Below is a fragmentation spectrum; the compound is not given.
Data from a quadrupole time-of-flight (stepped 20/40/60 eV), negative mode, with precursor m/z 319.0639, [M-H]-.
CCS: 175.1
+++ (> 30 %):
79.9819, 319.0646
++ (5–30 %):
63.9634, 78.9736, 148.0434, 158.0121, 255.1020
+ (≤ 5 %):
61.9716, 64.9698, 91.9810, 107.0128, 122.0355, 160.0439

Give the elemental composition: C11H17ClN4O3S
Which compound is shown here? rac-[(3R,4R)-1-(5-chloro-2-methoxypyrimidin-4-yl)-4-methylpyrrolidin-3-yl]methanesulfonamide
Structure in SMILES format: COc1ncc(Cl)c(N2CC(C)C(CS(N)(=O)=O)C2)n1
